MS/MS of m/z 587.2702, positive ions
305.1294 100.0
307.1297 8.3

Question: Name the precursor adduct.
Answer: [2M+Na]+
Question: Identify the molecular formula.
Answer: C14H22N2O2S
Question: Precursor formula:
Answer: C28H44N4NaO4S2+
Question: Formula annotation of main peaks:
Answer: 305.1294 C14H22N2NaO2S+
Question: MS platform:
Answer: Bruker timsTOF Pro 2
Question: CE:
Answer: 20/40/60 eV combined
Question: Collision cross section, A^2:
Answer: 233.3
